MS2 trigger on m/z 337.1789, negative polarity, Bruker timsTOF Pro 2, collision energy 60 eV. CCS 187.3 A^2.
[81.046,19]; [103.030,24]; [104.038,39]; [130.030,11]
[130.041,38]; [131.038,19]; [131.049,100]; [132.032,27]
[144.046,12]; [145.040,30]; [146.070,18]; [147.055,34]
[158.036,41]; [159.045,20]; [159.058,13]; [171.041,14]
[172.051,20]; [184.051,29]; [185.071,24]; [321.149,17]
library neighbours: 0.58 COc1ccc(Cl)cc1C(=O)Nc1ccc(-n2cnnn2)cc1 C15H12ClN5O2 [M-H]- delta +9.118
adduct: [M-H]-
neutral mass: 338.1855
formula: C18H22N6O
fragments: 158.036 C8H4N3O-, 147.055 C8H7N2O-, 145.040 C8H5N2O-, 130.041 C7H4N3-, 104.038 C6H4N2-
rdbe: 11
smiles: Cn1cc(-c2c[nH]cc2C(=O)N2CCC(c3ccnn3C)CC2)cn1
